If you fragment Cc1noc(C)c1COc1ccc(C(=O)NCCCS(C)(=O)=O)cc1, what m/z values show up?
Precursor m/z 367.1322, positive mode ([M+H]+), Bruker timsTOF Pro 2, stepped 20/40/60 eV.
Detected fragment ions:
dominant, over 30% | 121.029 [C7H5O2+]
intermediate, 5 to 30% | 93.034 [C6H5O+],110.061 [C6H8NO+],230.082 [C13H12NO3+],367.134 [C17H23N2O5S+]
